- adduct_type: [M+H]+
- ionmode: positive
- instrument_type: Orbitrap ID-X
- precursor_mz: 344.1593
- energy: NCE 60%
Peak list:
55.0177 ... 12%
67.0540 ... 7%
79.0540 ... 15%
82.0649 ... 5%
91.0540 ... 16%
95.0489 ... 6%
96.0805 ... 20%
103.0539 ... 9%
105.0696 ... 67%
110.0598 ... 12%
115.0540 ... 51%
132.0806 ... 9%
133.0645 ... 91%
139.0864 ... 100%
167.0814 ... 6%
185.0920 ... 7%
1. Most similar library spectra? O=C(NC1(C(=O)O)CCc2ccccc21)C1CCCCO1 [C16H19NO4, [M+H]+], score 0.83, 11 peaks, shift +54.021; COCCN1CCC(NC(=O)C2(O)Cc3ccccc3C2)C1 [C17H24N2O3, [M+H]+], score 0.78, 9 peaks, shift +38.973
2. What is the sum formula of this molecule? C18H21N3O4
3. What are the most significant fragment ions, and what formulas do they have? 139.0864 C7H11N2O+, 133.0645 C9H9O+, 105.0696 C8H9+
4. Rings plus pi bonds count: 10
5. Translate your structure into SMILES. O=C(CN1C(=O)NC2(CCCC2)C1=O)NC1c2ccccc2CC1O
